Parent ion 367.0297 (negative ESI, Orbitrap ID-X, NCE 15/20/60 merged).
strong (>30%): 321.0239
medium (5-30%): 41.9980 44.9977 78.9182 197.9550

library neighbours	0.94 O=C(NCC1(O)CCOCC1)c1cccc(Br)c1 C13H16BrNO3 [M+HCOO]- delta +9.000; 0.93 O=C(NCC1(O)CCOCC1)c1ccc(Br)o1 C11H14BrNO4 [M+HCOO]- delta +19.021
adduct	[M+HCOO]-
formula	C14H15BrN2O2
neutral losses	CH2O2 (formic acid from the adduct) to 321.0239
smiles	O=C(NC1CC(=O)N(C2CC2)C1)c1ccc(Br)cc1
